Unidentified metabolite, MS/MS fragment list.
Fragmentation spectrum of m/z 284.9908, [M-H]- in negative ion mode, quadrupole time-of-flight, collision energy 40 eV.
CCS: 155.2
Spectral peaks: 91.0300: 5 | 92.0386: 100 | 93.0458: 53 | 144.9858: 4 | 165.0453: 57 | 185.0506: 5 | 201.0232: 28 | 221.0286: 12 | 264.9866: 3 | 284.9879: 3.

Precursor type [M-H]-; M(neutral) = 284.9908 + 1.0073 = 285.9981 Da.
Of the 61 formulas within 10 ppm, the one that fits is C11H8ClFN2O2S (+0.6 ppm, RDBE 8).
Going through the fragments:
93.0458 C5H5N2-, loss of C6H2ClFO2S
91.0300 C5H3N2-, loss of C6H4ClFO2S
Substructures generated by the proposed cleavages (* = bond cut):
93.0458 *Nc1ccncc1
91.0300 *Nc1ccncc1
The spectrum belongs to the C11H8ClFN2O2S compound O=S(=O)(Nc1ccncc1)c1cccc(Cl)c1F.
